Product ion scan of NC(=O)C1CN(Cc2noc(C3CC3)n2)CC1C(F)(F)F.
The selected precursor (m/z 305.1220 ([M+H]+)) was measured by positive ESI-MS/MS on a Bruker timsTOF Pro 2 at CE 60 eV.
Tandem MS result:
strong (>30%): 98.041 137.021 [C5H4F3O+] 138.053 [C5H7F3N+] 150.053 [C6H7F3N+] 166.048 [C6H7F3NO+]
medium (5-30%): 89.021 [C4H3F2+] 91.036 [C4H5F2+] 109.027 [C4H4F3+]
